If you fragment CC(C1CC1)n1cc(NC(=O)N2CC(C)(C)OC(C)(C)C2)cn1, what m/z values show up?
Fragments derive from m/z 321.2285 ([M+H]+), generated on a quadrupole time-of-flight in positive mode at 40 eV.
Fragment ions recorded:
| m/z | rel. int. | ion |
|---|---|---|
| 69.071 | 7 | C5H9+ |
| 70.066 | 7 | C4H8N+ |
| 109.102 | 5 | C8H13+ |
| 110.036 | 36 | C4H4N3O+ |
| 126.128 | 100 | C8H16N+ |
| 144.140 | 2 | C8H18NO+ |
| 178.098 | 5 | C9H12N3O+ |
| 235.157 | 6 | C12H19N4O+ |
| 253.167 | 5 | C12H21N4O2+ |
Collision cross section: 190.2
